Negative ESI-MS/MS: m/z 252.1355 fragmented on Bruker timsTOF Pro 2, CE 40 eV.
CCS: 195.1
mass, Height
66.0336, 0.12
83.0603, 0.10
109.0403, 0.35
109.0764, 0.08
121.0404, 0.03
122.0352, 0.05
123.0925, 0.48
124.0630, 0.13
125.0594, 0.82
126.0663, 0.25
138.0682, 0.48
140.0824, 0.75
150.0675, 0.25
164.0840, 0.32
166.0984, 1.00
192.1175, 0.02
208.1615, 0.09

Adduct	[M-H]-
Formula	C12H19N3O3
Smiles	CC(C)c1noc(N2CC(C)C(CC(=O)O)C2)n1
